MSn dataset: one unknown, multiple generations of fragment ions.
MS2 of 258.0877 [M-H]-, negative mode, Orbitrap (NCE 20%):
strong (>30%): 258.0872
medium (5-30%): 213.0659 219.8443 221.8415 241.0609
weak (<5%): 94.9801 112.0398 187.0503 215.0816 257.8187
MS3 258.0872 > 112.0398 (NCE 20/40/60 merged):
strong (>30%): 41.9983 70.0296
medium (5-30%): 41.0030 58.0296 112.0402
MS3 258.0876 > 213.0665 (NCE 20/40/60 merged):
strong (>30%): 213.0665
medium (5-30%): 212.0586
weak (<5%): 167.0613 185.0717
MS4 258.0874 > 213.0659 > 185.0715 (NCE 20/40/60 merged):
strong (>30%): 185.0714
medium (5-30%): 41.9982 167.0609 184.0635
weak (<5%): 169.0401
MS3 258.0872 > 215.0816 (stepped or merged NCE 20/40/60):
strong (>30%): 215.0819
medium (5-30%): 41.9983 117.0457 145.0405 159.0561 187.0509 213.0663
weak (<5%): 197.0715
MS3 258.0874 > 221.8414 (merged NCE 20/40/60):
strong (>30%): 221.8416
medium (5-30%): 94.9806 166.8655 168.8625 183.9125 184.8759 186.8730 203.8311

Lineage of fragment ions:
C13H12N3O3- -(C8H6N2O)-> C5H6NO2-
C13H12N3O3- -(CH3NO)-> C12H9N2O2- -(CO)-> C11H9N2O-
C13H12N3O3- -(CHNO)-> C12H11N2O2-
{"formula": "C13H13N3O3", "smiles": "C1c2c(N)cccc2C(=O)N1C1CCC(=O)NC1=O", "name": "Lenalidomide"}
